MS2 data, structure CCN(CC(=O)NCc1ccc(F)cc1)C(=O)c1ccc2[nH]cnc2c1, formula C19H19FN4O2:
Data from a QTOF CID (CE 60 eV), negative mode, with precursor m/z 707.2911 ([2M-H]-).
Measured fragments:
142.0398 = 3 <C8H4N3->,
200.0820 = 4 <C11H10N3O->,
202.0980 = 3 <C11H12N3O->,
228.0777 = 11 <C12H10N3O2->,
353.1423 = 100 <C19H18FN4O2->
